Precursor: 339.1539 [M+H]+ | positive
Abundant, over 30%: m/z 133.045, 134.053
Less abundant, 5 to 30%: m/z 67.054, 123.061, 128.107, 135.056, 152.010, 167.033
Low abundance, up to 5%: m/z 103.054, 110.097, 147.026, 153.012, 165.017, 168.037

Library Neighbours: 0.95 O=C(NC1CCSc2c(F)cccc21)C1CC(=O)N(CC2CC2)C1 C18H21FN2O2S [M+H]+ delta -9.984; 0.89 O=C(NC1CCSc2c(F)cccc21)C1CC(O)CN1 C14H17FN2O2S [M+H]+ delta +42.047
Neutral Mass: 338.1464
Formula: C17H23FN2O2S
Precursor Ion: C17H24FN2O2S+
Smiles: CN(CC(=O)NC1CCSc2c(F)cccc21)C1CCCC1O
Instrument: Bruker timsTOF Pro 2
Collision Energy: 60 eV
Ccs: 182.8
